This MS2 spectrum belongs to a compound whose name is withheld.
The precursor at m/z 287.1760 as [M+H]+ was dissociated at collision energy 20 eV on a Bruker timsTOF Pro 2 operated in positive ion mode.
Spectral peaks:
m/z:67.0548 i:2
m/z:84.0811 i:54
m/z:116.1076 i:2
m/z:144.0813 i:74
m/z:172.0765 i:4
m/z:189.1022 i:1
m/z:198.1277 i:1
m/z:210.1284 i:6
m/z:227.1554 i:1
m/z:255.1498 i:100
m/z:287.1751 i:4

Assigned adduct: [M+H]+. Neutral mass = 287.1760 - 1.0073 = 286.1687 Da.
The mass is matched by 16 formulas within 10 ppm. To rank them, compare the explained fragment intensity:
C17H22N2O2 +2.1 ppm, 100%
C8H24FN6O2P +1.7 ppm, 99%
C7H20F2N8O2 +3.5 ppm, 99%
C10H19FN8O +7.5 ppm, 70%
C12H22F4N2O +6.6 ppm, 64%
The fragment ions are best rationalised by C17H22N2O2 (delta +2.1 ppm, RDBE 8).
Assigned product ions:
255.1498 C16H19N2O+, loss of methanol (CH4O)
172.0765 C11H10NO+, loss of C6H13NO
144.0813 C10H10N+, loss of C7H13NO2
84.0811 C5H10N+, loss of C12H13NO2
Annotated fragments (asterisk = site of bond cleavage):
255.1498 *C1(CNC(=O)Cc2c[nH]c3cc(C)ccc23)CCC1
172.0765 *C(=O)Cc1c[nH]c2cc(C)ccc12
144.0813 *Cc1c[nH]c2cc(C)ccc12
84.0811 *NCC1(*)CCC1
Correct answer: COC1(CNC(=O)Cc2c[nH]c3cc(C)ccc23)CCC1 with formula C17H22N2O2
